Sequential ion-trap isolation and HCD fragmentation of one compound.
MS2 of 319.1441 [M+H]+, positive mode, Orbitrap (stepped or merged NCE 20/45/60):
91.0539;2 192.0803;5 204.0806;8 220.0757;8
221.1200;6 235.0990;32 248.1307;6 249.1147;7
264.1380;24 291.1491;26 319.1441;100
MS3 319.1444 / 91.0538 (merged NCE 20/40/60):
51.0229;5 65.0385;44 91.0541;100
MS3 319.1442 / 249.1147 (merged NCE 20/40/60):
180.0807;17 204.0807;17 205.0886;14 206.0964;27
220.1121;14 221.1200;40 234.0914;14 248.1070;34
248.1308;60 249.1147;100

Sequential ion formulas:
C20H19N2O2+, minus C13H12N2O2 gives C7H7+
Question: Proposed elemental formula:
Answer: C20H18N2O2
Question: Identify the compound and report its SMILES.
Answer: n1c(-c2cccc(OC)c2)cc(C(=O)NC2CC2)c2ccccc12
